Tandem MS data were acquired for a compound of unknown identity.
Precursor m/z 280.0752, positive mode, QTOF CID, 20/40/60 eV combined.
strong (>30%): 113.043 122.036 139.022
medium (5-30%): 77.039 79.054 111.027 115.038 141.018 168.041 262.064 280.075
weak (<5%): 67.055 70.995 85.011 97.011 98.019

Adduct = [M+H]+
Neutral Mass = 279.0678
Precursor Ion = C12H14N3O3S+
Neutral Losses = H2O (water) to 262.064
Formula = C12H13N3O3S
Groups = carboxylic acid; amide; thiophene; pyrazole
Smiles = Cc1cc(C)c(C(=O)Nc2ccn(CC(=O)O)n2)s1
